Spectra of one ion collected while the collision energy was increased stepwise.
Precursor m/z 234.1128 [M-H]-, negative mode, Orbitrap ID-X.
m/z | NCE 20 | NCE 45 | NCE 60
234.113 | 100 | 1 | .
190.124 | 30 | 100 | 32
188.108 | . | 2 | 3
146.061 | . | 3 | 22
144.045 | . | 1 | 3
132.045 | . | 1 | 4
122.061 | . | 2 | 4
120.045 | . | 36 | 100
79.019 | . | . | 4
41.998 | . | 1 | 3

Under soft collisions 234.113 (C13H16NO3-) leads; under hard collisions 120.045 (C7H6NO-) leads.
FRAGMENTS: 190.124 C12H16NO-; 146.061 C9H8NO-; 120.045 C7H6NO-
FORMULA: C13H17NO3
SMILES: CC(C)C1CCc2[nH]c(=O)c(C(=O)O)cc2C1
